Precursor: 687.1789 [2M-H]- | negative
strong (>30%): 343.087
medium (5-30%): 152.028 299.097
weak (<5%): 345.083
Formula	C18H17ClN2O3
Smiles	O=C(O)c1cccc(C(=O)N2CCN(c3cccc(Cl)c3)CC2)c1
Instrument	Bruker timsTOF Pro 2
Collision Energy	40 eV
Ccs	266.4
